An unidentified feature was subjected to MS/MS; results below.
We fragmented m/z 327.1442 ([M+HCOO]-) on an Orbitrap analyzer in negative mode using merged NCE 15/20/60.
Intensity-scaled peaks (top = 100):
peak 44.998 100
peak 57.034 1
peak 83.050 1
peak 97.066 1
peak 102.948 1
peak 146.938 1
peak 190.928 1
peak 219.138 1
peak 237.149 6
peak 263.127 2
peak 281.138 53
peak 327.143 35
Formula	C15H22O5
Smiles	OC1(C)CC2=C(COC2=O)C(O)C2CC(C)(CO)CC21
Name	Lactarorufin B
Main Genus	Lactarius
